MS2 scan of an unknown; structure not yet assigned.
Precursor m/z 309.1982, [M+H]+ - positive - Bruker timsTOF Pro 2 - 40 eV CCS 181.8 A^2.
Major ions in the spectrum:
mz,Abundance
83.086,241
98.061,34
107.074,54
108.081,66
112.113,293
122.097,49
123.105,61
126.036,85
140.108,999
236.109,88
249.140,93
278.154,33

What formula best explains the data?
C17H25FN2O2
Putative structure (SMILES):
CN1CCC(C(=O)Nc2ccc(OC(C)C)cc2F)CC1C
